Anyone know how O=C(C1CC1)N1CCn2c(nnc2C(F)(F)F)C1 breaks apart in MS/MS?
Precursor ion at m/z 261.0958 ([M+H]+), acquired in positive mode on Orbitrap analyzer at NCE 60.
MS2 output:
mz,intensity,formula
41.039,30,C3H5+
56.050,9,C3H6N+
69.034,100,C4H5O+
138.028,3,C3H3F3N3+
168.039,4,
